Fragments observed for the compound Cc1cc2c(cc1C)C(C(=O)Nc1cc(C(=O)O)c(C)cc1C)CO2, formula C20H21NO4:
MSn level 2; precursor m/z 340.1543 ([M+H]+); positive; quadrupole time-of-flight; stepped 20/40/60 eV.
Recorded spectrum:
{"ms2": [[77.0396, 7, "C6H5+"], [91.0549, 35, "C7H7+"], [103.0550, 7, "C8H7+"], [104.0624, 7, "C8H8+"], [107.0736, 7, "C7H9N+"], [117.0704, 9, "C9H9+"], [119.0861, 72, "C9H11+"], [122.0971, 13, "C8H12N+"], [132.0574, 8, "C9H8O+"], [147.0812, 71, "C10H11O+"], [166.0870, 29, "C9H12NO2+"], [175.0761, 100, "C11H11O2+"], [322.1443, 50, "C20H20NO3+"], [340.1551, 32, "C20H22NO4+"]]}
Collision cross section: 187.3
